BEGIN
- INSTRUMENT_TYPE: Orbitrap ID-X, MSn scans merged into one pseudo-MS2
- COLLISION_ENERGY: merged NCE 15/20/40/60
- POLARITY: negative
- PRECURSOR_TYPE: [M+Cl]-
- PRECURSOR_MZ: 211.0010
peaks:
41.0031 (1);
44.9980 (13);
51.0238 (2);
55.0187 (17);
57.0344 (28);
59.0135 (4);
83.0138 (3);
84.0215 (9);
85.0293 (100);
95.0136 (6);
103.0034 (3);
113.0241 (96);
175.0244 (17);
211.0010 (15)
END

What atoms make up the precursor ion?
C6H8ClO6-
Write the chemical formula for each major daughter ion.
175.0244 C6H7O6-; 113.0241 C5H5O3-; 95.0136 C5H3O2-; 85.0293 C4H5O2-; 84.0215 C4H4O2-; 57.0344 C3H5O-; 55.0187 C3H3O-; 44.9980 CHO2-
What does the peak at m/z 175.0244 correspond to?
C6H7O6-
What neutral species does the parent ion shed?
ClH (hydrogen chloride) to 175.0244
Diagnostic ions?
59.0135 = acetate or sugar cross-ring ion
Neutral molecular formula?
C6H8O6
Name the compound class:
Lactones / Gamma butyrolactones
Write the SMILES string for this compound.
O=CC(O)C1OC(=O)C(O)C1O
Identify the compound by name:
D-Glucurono-3,6-lactone
